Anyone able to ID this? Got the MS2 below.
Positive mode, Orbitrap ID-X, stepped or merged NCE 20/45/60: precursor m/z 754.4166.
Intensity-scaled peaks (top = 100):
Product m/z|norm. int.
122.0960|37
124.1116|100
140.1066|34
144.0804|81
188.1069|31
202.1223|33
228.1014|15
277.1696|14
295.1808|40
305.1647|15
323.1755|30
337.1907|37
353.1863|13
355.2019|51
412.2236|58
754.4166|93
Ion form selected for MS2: [M+H]+. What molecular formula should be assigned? C43H55N5O7. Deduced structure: CCC1(O)CC2CN(CCc3c([nH]c4ccccc34)C(C(=O)OC)(c3cc4c(cc3OC)N(C)C3C(O)(C(N)=O)C(O)C5(CC)C=CCN6CCC43C65)C2)C1. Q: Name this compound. Desacetylvinblastine amide. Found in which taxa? Catharanthus roseus.
